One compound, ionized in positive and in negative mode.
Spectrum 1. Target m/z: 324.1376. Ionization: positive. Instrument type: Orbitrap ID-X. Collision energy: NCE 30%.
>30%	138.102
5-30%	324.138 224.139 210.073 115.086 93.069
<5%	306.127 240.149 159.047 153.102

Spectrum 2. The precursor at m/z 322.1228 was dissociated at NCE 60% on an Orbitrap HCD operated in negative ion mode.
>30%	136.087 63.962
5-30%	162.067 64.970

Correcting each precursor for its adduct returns 323.1303 from 324.1376 as [M+H]+; 323.1301 from 322.1228 as [M-H]-.
{"formula": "C15H21N3O3S", "fragments": "from the [M+H]+ precursor, 138.102 C7H12N3+; 93.069 C7H9+", "smiles": "Cc1c(NC(=O)C2CC23CCS(=O)(=O)CC3)n[nH]c1C1CC1"}
